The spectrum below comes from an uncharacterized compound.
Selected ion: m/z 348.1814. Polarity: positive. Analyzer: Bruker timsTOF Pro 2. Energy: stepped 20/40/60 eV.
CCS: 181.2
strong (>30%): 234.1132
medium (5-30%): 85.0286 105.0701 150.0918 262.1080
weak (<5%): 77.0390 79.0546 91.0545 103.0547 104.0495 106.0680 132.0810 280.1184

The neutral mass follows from [M+H]+ as 348.1814 - 1.0073 = 347.1741 Da.
39 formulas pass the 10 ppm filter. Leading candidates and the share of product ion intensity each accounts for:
C12H25N7O3S +0.5 ppm, 90%
C19H25NO5 +2.5 ppm, 98%
C17H27F2NO2S +3.1 ppm, 98%
C12H22FN7O4 +6.9 ppm, 97%
C16H27ClFN3O2 -10.0 ppm, 87%
Tied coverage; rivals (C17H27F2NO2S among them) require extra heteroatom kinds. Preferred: C19H25NO5, +2.5 ppm, RDBE 8.
Formulas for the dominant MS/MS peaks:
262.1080 C14H16NO4+, loss of C5H10O
234.1132 C13H16NO3+, loss of C6H10O2
150.0918 C9H12NO+, loss of C10H14O4
132.0810 C9H10N+, loss of C10H16O5
105.0701 C8H9+, loss of C11H17NO5
91.0545 C7H7+, loss of C12H19NO5; benzyl/tropylium
85.0286 C4H5O2+, loss of C15H21NO3
The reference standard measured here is 2-{4-[2-(cyclopentyloxy)-2-phenylacetyl]morpholin-2-yl}acetic acid, C19H25NO5, O=C(O)CC1CN(C(=O)C(OC2CCCC2)c2ccccc2)CCO1.
